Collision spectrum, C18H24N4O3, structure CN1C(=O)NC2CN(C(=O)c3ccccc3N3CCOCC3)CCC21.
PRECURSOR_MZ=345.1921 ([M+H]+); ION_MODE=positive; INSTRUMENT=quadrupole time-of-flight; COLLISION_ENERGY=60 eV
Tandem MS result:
STRONG (above 30% of base peak): [91.0551 105.0339 115.0551 117.0579 118.0653 132.0452 132.0814 143.0736 144.0818 146.0610 160.0764]
MEDIUM (5-30%): [77.0394 117.0704 127.0552 128.0512 172.0759]
Ion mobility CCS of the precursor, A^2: 170.6
